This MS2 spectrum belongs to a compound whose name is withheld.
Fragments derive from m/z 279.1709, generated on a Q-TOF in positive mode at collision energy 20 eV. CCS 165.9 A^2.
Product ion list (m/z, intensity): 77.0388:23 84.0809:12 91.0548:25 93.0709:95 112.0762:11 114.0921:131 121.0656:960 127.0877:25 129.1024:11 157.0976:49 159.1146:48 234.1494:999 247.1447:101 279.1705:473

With [M+H]+ as the ion type, we get M = 279.1709 - 1.0073 = 278.1636.
Note: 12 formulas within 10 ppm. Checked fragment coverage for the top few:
C12H23FN2O4 -2.0 ppm, 60%
C15H22N2O3 +2.1 ppm, 100%
C9H23N6O2P +5.8 ppm, 60%
Consensus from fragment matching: C15H22N2O3 (+2.1 ppm error, RDBE 6).
So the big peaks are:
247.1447 C14H19N2O2+, loss of methanol (CH4O)
234.1494 C14H20NO2+, loss of formamide (or NH3 + CO) (CH3NO)
159.1146 C7H15N2O2+, loss of C8H8O
157.0976 C7H13N2O2+, loss of C8H10O
121.0656 C8H9O+, loss of C7H14N2O2
114.0921 C6H12NO+, loss of C9H11NO2
93.0709 C7H9+, loss of C8H14N2O3
Suggested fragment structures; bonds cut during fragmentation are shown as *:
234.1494 *C1(COC)CCCN1Cc1ccc(CO)cc1
159.1146 *N1CCCC1(COC)C(N)=O
157.0976 *N1CCCC1(COC)C(N)=O
121.0656 *Cc1ccc(CO)cc1
These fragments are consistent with 1-{[4-(hydroxymethyl)phenyl]methyl}-2-(methoxymethyl)pyrrolidine-2-carboxamide, C15H22N2O3 (COCC1(C(N)=O)CCCN1Cc1ccc(CO)cc1).
